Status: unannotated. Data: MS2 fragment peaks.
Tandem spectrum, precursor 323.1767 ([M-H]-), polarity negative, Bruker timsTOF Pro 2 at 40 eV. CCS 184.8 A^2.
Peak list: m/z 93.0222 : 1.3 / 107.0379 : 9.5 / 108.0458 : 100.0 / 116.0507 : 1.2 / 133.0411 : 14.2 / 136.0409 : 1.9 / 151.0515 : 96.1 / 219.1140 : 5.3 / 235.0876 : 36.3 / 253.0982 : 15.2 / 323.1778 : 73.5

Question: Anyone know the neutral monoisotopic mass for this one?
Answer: 324.1838
Question: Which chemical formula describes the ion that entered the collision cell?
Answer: C20H23N2O2-
Question: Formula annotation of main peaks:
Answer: 235.0876 C15H11N2O-, 151.0515 C7H7N2O2-, 108.0458 C6H6NO-
Question: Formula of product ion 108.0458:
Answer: C6H6NO-
Question: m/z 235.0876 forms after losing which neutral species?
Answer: C5H12O
Question: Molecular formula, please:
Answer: C20H24N2O2
Question: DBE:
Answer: 10
Question: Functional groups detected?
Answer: amide, benzene ring, pyridine
Question: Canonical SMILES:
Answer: Cc1cc(=O)c(C(=O)NC2c3ccccc3CCC2C(C)C)c[nH]1
